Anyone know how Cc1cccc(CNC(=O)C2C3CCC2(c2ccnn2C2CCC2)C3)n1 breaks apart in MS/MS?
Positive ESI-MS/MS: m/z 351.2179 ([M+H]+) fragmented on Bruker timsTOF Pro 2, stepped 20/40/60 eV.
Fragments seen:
S over 30% | 351.218 [C21H27N4O+]
M 5 to 30% | 79.054 [C6H7+] / 106.066 [C7H8N+] / 123.092 [C7H11N2+] / 131.060 [C8H7N2+] / 133.076 [C8H9N2+] / 145.076 [C9H9N2+] / 147.092 [C9H11N2+] / 157.077 [C10H9N2+] / 171.092 [C11H11N2+] / 175.087 [C10H11N2O+] / 187.123 [C12H15N2+] / 229.134 [C14H17N2O+] / 279.160 [C17H19N4+] / 297.172 [C17H21N4O+]
W up to 5% | 132.069 [C8H8N2+] / 132.081 [C9H10N+] / 159.093 [C10H11N2+] / 185.108 [C12H13N2+] / 333.208 [C21H25N4+]
Collision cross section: 266.6
